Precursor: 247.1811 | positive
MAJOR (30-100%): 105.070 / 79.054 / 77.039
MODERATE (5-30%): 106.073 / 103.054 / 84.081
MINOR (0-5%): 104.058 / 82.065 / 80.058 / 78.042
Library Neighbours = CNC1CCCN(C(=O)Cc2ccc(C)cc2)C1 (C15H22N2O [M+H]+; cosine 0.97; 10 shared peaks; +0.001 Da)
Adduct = [M+H]+
Neutral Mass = 246.1732
Formula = C15H22N2O
Fragments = 105.070 C8H9+, 103.054 C8H7+, 84.081 C5H10N+, 79.054 C6H7+, 77.039 C6H5+
Rdbe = 6
Smiles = CNCC1CCCN1C(=O)Cc1cccc(C)c1
Name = 1-{2-[(methylamino)methyl]pyrrolidin-1-yl}-2-(3-methylphenyl)ethan-1-one
Instrument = Bruker timsTOF Pro 2
Collision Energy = 60 eV
Ccs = 160.0
